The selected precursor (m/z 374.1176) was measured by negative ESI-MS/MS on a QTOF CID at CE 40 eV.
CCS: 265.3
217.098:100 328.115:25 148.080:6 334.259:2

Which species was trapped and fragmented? [M+HCOO]-
Proposed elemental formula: C17H19N3O2S
Can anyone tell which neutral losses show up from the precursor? CH2O2 (formic acid from the adduct) to 328.115
Output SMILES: N(Cc1ccc(C(=O)NC2CCc3ncsc3C2)cc1)C(C)=O
